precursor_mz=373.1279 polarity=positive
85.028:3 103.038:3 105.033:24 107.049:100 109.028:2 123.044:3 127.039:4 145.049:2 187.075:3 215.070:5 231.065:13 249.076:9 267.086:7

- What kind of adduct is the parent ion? [M+H-H2O]+
- MONOISOTOPIC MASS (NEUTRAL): 390.1315
- Formulas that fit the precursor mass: C20H22O8 (-0.7 ppm), C12H25F2N4O4PS (+2.5 ppm), C13H19FN6O7 (+3.2 ppm), C16H30Cl2FO3P (+4.7 ppm); 74 CHNOPSFCl formulas within 5 ppm
- What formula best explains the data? C20H22O8
- Note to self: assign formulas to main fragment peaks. 267.086 C13H15O6+, 249.076 C13H13O5+, 231.065 C13H11O4+, 107.049 C7H7O+, 105.033 C7H5O+
- Molecule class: Organic oxygen compounds > Organooxygen compounds > Carbohydrates and carbohydrate conjugates
- Give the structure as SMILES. O=C(OCC1OC(Oc2ccccc2CO)C(O)C(O)C1O)c1ccccc1
- Compound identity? Populin
- Instrument: Orbitrap ID-X
- Collision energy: NCE 20%
